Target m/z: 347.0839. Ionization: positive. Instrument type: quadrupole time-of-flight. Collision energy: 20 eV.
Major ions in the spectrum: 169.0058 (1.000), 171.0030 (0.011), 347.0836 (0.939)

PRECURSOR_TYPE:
[M+H]+
Formula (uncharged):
C14H19ClN2O4S
Give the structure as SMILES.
S(N)(=O)(=O)CC1CCN(C(=O)c2ccc(Cl)cc2OC)CC1
